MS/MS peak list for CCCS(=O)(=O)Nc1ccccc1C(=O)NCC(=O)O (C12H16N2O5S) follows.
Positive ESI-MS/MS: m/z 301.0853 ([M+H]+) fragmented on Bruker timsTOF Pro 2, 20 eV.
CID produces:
strong (>30%): 226.0541
medium (5-30%): 165.9965 194.0696
Collision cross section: 166.6
